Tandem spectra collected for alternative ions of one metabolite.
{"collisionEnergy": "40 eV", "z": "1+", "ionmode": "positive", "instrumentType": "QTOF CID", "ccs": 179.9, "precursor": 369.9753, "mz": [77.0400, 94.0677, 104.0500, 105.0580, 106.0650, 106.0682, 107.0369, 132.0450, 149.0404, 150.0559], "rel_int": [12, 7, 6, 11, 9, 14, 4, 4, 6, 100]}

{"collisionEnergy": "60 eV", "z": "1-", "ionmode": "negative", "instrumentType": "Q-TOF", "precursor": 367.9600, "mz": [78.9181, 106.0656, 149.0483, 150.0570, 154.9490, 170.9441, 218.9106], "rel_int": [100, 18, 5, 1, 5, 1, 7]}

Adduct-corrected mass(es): 368.9680 from 369.9753 as [M+H]+; 368.9673 from 367.9600 as [M-H]-.
1. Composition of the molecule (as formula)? C14H12BrNO4S
2. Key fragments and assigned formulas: from the [M-H]- precursor, 218.9106 C6H4BrO2S-; 154.9490 C6H4Br-; 149.0483 C8H7NO2-; 106.0656 C7H8N-; 78.9181 Br-
3. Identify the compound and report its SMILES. Cc1cc(C(=O)O)ccc1NS(=O)(=O)c1cccc(Br)c1
